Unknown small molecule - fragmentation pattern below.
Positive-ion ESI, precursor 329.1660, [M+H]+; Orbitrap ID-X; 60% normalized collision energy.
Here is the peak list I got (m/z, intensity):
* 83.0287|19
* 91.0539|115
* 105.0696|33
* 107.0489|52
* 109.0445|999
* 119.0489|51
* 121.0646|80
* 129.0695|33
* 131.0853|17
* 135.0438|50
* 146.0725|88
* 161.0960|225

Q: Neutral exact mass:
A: 328.1587
Q: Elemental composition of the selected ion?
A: C19H22FN2O2+
Q: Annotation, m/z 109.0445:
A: C7H6F+
Q: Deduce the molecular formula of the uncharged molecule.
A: C19H21FN2O2
Q: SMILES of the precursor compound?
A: COc1ccc(C2CCN(C(=O)NCc3ccc(F)cc3)C2)cc1
Q: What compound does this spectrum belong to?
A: N-[(4-fluorophenyl)methyl]-3-(4-methoxyphenyl)pyrrolidine-1-carboxamide
